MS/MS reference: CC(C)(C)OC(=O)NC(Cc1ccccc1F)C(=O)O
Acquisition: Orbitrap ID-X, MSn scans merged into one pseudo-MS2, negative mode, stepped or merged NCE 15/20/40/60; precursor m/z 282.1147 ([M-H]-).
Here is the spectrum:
41.9983, 40 CNO-; 75.0240, 21 C6H3-; 95.0302, 61 C6H4F-; 109.0458, 100 C7H6F-; 116.0505, 2 C8H6N-; 117.0346, 8 C8H5O-; 121.0459, 56 C8H6F-; 145.0295, 10 C9H5O2-; 165.0355, 67 C9H6FO2-; 188.0351, 5 C10H6NO3-; 208.0407, 97
